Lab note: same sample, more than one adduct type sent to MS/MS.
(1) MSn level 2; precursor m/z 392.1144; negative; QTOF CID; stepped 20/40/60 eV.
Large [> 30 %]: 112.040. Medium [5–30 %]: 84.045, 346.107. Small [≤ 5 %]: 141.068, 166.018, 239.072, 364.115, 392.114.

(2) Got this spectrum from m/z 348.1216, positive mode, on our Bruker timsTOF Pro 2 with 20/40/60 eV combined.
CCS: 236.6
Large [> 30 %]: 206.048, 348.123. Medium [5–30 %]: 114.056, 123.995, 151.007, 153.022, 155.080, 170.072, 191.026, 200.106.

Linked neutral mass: 347.1162 from 392.1144 as [M+HCOO]-; 347.1143 from 348.1216 as [M+H]+
Write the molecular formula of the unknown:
C16H18ClN5O2
MS2 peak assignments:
from the [M+H]+ precursor, 206.048 C10H9ClN3+, 170.072 C10H8N3+, 155.080 C7H11N2O2+, 151.007 C7H4ClN2+, 114.056 C5H8NO2+
What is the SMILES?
CNC(=O)C1CC(=O)N(C2CN(c3nc(C)c(C#N)cc3Cl)C2)C1
What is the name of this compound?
1-[1-(3-chloro-5-cyano-6-methylpyridin-2-yl)azetidin-3-yl]-N-methyl-5-oxopyrrolidine-3-carboxamide
